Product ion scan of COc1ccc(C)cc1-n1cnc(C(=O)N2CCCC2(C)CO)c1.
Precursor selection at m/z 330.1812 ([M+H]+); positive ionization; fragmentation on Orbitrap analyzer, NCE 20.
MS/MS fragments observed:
Intermediate, 5 to 30%: 244.1078
Dominant, over 30%: 98.0962, 233.0919, 312.1703, 330.1806
